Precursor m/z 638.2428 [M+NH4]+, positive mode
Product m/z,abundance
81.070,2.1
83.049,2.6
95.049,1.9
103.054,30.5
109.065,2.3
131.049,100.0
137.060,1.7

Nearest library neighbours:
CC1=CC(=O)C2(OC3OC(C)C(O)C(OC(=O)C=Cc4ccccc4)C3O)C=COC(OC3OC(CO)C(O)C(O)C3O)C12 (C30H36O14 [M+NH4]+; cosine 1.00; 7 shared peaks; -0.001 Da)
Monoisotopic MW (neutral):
620.2105
What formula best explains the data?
C30H36O14
Name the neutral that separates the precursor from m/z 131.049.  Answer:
C21H33NO13
Q: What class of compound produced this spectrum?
Terpene glycosides
Any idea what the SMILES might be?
C1(O)C(C)OC(OC23C=COC(OC4OC(CO)C(O)C(O)C4O)C2C(C)=CC3=O)C(OC(=O)C=Cc2ccccc2)C1O
Instrument:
Orbitrap ID-X
Collision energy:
NCE 60
